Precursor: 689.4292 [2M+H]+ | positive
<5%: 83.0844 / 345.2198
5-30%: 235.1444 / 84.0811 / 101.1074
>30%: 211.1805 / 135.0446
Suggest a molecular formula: C20H28N2O3. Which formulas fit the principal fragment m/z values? 235.1444 C13H19N2O2+, 211.1805 C12H23N2O+, 135.0446 C8H7O2+. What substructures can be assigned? amide; phenol; benzene ring; piperidine. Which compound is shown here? N-[1-(2-hydroxy-5-methylbenzoyl)piperidin-4-yl]cyclohexanecarboxamide. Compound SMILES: Cc1ccc(O)c(C(=O)N2CCC(NC(=O)C3CCCCC3)CC2)c1. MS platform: Bruker timsTOF Pro 2. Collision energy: 60 eV. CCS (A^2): 266.7.
